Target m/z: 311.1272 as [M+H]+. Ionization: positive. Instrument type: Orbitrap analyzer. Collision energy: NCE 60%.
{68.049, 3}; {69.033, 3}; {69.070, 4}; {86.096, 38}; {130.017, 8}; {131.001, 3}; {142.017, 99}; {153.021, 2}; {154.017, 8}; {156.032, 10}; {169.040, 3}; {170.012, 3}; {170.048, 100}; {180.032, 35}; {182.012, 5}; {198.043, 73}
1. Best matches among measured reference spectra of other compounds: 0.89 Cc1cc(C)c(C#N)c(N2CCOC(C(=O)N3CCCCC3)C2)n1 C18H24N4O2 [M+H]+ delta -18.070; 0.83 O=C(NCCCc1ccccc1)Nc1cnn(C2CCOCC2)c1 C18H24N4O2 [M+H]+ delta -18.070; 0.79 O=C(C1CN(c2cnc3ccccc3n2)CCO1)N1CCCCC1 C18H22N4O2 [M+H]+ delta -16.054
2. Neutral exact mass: 310.1197
3. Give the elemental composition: C14H19ClN4O2
4. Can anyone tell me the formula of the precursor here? C14H20ClN4O2+
5. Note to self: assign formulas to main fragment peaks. 198.043 C8H9ClN3O+; 180.032 C8H7ClN3+; 170.048 C7H9ClN3+; 142.017 C5H5ClN3+; 86.096 C5H12N+
6. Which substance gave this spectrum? 4-(5-chloropyrimidin-2-yl)-2-(piperidine-1-carbonyl)morpholine
7. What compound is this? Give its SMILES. C1CCCN(C(=O)C2CN(c3ncc(Cl)cn3)CCO2)C1
